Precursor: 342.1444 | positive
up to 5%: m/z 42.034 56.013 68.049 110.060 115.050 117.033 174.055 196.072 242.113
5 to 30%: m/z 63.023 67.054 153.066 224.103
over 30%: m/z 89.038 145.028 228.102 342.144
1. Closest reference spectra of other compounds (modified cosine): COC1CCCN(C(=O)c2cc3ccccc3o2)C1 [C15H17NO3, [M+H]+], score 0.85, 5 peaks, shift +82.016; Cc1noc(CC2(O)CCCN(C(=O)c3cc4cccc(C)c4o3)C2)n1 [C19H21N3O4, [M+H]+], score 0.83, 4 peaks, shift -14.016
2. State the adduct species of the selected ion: [M+H]+
3. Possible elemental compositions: C13H20ClN7O2 (+1.2 ppm), C18H19N3O4 (-1.3 ppm), C13H22F3N3O2S (-4.0 ppm); 27 CHNOPSFCl formulas within 5 ppm
4. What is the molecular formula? C18H19N3O4
5. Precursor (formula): C18H20N3O4+
6. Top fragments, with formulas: 228.102 C14H14NO2+; 145.028 C9H5O2+; 89.038 C7H5+
7. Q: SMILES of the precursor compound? CN1C(=O)CN(C2CCN(C(=O)c3cc4ccccc4o3)CC2)C1=O
8. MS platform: Orbitrap ID-X, MSn scans merged into one pseudo-MS2
9. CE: stepped or merged NCE 20/30/40/60
